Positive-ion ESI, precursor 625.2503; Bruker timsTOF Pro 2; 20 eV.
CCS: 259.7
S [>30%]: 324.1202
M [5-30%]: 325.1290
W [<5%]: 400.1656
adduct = [2M+Na]+
neutral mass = 301.1314
formula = C17H19NO4
fragments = 324.1202 C17H19NNaO4+
